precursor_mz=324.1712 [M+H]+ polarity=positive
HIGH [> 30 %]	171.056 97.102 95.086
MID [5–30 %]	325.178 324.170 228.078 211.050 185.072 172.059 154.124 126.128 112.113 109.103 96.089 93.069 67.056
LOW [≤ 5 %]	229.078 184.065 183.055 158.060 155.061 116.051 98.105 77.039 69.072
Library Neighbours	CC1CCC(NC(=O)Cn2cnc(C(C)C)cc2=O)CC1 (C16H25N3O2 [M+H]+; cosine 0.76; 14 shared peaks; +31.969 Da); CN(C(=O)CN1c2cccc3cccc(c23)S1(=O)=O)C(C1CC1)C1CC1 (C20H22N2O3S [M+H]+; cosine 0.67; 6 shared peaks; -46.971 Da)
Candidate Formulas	C14H24F3N3S (-1.2 ppm), C19H21N3O2 (+1.7 ppm), C16H22FN3O3 (-1.8 ppm), C17H26NO3P (-3.4 ppm); 27 CHNOPSFCl formulas within 10 ppm
Formula	C19H21N3O2
Fragments	171.056 C10H7N2O+, 97.102 C7H13+, 95.086 C7H11+
Smiles	CC1CCC(NC(=O)Cn2cc(C#N)c(=O)c3ccccc32)CC1
Name	2-(3-cyano-4-oxo-1,4-dihydroquinolin-1-yl)-N-(4-methylcyclohexyl)acetamide
Instrument	Bruker timsTOF Pro 2
Collision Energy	40 eV
Ccs	185.7
